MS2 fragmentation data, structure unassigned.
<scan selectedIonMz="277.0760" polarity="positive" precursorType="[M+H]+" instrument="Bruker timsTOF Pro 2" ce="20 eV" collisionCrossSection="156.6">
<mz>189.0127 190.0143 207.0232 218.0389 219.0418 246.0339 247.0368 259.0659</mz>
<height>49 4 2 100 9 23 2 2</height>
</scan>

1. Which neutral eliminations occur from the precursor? CH5N (methylamine) to 246.0339
2. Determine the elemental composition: C12H12N4O2S
3. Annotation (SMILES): CNC(=O)CNC(=O)c1csc(-c2ccccn2)n1
